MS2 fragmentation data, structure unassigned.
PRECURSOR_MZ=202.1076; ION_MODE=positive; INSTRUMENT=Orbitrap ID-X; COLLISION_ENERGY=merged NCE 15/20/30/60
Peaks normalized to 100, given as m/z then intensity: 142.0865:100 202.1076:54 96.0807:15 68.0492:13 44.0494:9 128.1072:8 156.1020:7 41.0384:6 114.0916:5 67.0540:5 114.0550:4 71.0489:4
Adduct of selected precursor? [M+H]+. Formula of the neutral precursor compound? C9H15NO4. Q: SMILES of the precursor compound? COC1CCCCN(CC(=O)O)C1=O. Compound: 2-(3-methoxy-2-oxoazepan-1-yl)acetic acid.
